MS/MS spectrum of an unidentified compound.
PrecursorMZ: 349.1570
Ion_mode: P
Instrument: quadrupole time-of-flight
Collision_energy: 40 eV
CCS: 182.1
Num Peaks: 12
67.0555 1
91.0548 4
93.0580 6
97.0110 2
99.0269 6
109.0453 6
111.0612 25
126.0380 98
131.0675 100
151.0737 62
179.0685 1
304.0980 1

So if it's [M+H]+, the molecule itself is 349.1570 - 1.0073 = 348.1497 Da.
10 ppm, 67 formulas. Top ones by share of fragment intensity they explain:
C15H22F2N2O5 +0.1 ppm, 100%
C11H21FN8O2S +1.4 ppm, 100%
C16H23F3N2OS +4.0 ppm, 100%
Fragment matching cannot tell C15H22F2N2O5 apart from C16H23F3N2OS; the correct formula is C16H23F3N2OS (+4.0 ppm, RDBE 5).
The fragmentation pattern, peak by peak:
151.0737 C7H10F3+, loss of C9H14N2OS
131.0675 C7H9F2+, loss of C9H15FN2OS
109.0453 C7H6F+, loss of C9H18F2N2OS
Suggested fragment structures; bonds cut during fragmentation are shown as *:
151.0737 *C1CCCC(C(F)(F)F)C1
Hence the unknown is CN(C)C(CNC(=O)C1CCCC(C(F)(F)F)C1)c1ccsc1, corresponding to C16H23F3N2OS.
